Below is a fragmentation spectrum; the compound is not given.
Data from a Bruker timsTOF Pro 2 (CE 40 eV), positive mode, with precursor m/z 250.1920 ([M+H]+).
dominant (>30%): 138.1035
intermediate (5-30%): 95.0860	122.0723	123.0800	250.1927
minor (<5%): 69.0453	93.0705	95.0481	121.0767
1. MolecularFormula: C14H23N3O
2. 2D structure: CC(C)c1nccc(NC2CCCCC2CO)n1
